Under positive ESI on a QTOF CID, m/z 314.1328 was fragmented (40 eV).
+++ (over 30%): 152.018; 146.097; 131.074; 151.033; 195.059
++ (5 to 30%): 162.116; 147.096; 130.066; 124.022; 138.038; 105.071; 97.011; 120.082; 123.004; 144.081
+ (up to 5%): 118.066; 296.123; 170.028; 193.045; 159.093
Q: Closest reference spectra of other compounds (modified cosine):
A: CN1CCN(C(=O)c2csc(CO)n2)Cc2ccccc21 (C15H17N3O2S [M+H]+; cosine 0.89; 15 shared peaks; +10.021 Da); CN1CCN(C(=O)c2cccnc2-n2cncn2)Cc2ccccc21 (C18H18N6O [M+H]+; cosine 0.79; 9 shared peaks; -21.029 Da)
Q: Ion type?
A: [M+H]+
Q: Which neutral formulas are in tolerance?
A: C17H19N3OS (+2.0 ppm), C12H14F3N7 (-2.4 ppm), C10H16FN9S (+7.0 ppm), C13H25ClFNO2S (-7.4 ppm), C8H18F2N7O2P (+8.8 ppm); 36 CHNOPSFCl formulas within 10 ppm
Q: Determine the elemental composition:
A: C17H19N3OS
Q: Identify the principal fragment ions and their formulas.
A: 195.059 C9H11N2OS+; 152.018 C7H6NOS+; 151.033 C7H7N2S+; 146.097 C10H12N+; 131.074 C9H9N+
Q: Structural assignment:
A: CN1CCN(C(=O)c2csc(C3CC3)n2)Cc2ccccc21
